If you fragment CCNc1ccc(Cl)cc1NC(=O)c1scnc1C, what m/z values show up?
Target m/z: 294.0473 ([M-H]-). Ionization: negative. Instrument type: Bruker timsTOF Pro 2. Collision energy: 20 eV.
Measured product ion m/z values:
msms = [(294.047, 40), (195.033, 100), (167.002, 16), (98.007, 23), (70.995, 4)]
CCS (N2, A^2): 166.7
